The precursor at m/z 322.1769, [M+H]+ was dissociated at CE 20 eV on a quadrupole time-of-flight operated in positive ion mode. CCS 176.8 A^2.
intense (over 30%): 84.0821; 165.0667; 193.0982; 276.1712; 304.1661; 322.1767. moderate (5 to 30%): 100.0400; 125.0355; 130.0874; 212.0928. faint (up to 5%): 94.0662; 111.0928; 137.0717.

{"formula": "C16H23N3O4", "groups": "carboxylic acid, amide, piperidine", "smiles": "O=C(O)C1CCCCN1C(=O)CCc1nc(C2CCCC2)no1"}
